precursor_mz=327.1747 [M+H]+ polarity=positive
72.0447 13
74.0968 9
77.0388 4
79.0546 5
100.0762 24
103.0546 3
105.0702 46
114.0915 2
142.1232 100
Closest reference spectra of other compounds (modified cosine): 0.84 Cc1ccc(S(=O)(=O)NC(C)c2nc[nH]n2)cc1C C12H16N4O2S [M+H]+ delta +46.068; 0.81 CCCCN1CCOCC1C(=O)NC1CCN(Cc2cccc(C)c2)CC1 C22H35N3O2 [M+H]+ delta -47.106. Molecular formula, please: C16H26N2O3S. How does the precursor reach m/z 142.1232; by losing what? C8H11NO2S. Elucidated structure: CCN(CC)C(=O)CCCNS(=O)(=O)c1ccc(C)cc1C. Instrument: Bruker timsTOF Pro 2. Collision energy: 40 eV. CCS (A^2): 178.2.
